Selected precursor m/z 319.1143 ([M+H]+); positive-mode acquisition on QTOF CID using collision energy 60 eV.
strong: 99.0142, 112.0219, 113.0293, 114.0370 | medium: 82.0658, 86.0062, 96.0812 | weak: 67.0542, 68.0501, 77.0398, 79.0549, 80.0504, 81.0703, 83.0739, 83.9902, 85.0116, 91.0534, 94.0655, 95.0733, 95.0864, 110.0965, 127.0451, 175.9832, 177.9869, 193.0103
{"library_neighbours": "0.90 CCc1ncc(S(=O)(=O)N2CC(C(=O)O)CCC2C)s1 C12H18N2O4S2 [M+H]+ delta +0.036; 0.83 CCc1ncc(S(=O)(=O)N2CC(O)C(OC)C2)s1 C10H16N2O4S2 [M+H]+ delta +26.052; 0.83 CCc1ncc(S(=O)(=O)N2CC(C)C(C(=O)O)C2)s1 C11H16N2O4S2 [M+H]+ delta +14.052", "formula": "C13H22N2O3S2", "smiles": "C1(C)(OC)CCCN(S(=O)(=O)c2cnc(CC)s2)CC1"}
